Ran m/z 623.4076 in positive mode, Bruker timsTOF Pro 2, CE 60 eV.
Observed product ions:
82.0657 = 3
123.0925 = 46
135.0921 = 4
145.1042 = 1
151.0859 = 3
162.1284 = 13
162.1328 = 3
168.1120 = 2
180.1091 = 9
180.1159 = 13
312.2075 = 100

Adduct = [2M+H]+
Formula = C19H25N3O
Smiles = CCC1(c2ccccc2)CN(C(=O)C(C)c2c(C)n[nH]c2C)C1
